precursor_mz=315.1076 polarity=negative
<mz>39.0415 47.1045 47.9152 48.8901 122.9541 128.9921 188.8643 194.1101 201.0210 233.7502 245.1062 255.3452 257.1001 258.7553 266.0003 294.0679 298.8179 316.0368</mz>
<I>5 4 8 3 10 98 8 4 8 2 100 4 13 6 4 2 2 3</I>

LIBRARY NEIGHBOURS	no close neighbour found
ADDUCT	[M-H]-
CANDIDATE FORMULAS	C9H21ClN4O6 (-0.3 ppm), C13H15F3N4O2 (+0.5 ppm), C16H17FN4S (-2.9 ppm), C14H20O8 (-3.0 ppm), C10H16F4N4O3 (-3.1 ppm); 54 CHNOPSFCl formulas within 10 ppm
FORMULA	C13H15F3N4O2
NAME	1,3-dimethyl-N-(3,3,3-trifluoro-2-hydroxy-2-methylpropyl)-1H-pyrazolo[3,4-b]pyridine-5-carboxamide
SMILES	Cc1nn(C)c2ncc(C(=O)NCC(C)(O)C(F)(F)F)cc12
INSTRUMENT	Bruker timsTOF Pro 2
COLLISION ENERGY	stepped 20/40/60 eV
CCS	187.3
